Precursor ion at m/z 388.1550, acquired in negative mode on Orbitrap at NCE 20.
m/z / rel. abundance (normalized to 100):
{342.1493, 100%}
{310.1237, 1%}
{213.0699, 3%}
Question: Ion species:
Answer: [M+HCOO]-
Question: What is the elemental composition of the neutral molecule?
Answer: C15H25N3O4S
Question: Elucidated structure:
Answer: COCCCN(C)C(=O)Nc1ccc(S(=O)(=O)N(C)C)c(C)c1
